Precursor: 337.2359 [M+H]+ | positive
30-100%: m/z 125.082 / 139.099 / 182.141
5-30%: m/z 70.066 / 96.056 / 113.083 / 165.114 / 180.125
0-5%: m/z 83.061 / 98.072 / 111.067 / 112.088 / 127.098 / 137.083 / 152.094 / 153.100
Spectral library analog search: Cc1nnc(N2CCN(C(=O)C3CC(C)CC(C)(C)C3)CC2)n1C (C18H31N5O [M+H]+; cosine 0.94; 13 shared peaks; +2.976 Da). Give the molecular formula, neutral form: C16H28N6O2. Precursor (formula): C16H29N6O2+. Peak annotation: 182.141 C8H16N5+, 139.099 C6H11N4+, 125.082 C5H9N4+. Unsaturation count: 6. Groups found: amide, piperazine. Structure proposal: Cc1nnc(N2CCN(C(=O)C(C)NC(=O)C(C)(C)C)CC2)n1C. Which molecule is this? N-{1-[4-(4,5-dimethyl-4H-1,2,4-triazol-3-yl)piperazin-1-yl]-1-oxopropan-2-yl}-2,2-dimethylpropanamide. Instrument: Bruker timsTOF Pro 2. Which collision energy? 60 eV.
